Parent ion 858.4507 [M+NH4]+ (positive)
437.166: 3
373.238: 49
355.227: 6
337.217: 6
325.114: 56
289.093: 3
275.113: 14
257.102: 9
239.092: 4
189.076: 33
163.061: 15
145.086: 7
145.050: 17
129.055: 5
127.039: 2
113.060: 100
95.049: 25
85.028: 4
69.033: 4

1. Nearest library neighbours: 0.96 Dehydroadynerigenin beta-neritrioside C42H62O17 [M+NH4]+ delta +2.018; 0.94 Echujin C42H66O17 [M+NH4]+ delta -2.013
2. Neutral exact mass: 840.4144
3. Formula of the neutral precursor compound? C42H64O17
4. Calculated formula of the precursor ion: C42H68NO17+
5. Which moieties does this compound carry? lactone, alcohol, methoxy, glycoside, steroid-type tetracycle
6. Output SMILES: COC1CC(OC2CCC3(C)C(=CCC4C3CCC3(C)C(C5=CC(=O)OC5)CCC43O)C2)OC(C)C1OC1OC(COC2OC(CO)C(O)C(O)C2O)C(O)C(O)C1O
7. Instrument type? Orbitrap ID-X
8. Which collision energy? NCE 15%
